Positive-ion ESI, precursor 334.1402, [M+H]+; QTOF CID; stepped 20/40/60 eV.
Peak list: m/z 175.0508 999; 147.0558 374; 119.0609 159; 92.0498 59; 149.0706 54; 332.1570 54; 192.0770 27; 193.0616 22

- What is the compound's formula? C16H19N3O5
- SMILES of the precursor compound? Cn1c(=O)[nH]c2ccc(C(=O)NC3(CC(=O)O)CCOCC3)cc21
